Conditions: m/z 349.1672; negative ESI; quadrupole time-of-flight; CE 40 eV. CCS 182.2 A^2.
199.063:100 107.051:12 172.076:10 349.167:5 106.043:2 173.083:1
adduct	[M-H]-
formula	C20H22N4O2
fragments	199.063 C10H7N4O-, 172.076 C11H10NO-, 107.051 C7H7O-
smiles	CCCOc1cccc(CC(=O)Nc2ccc(-c3nc(C)n[nH]3)cc2)c1
name	N-[4-(3-methyl-1H-1,2,4-triazol-5-yl)phenyl]-2-(3-propoxyphenyl)acetamide
